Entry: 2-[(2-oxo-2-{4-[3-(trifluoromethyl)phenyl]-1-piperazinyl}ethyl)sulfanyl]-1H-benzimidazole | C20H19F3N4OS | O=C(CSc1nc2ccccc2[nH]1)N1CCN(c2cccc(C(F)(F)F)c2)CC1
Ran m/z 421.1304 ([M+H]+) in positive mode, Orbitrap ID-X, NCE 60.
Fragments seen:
44.0495 2
56.0495 3
107.0490 4
119.0603 22
149.0168 7
163.0325 100
188.0681 10
191.0273 60
200.0687 3
229.0952 2
231.1105 4
